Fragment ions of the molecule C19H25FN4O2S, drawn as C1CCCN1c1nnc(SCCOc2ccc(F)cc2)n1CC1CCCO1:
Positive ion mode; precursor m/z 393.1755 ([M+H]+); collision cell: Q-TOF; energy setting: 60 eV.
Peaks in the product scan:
85.066: 3.1
91.056: 2.7
95.030: 3.7
97.077: 32.0
109.048: 8.4
115.021: 19.8
127.008: 23.0
127.020: 3.7
128.029: 2.8
129.024: 10.4
141.023: 3.6
142.032: 100.0
154.044: 2.9
155.040: 24.0
169.055: 23.0
170.063: 45.4
171.070: 22.5
195.071: 7.7
197.086: 21.8
CCS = 185.8
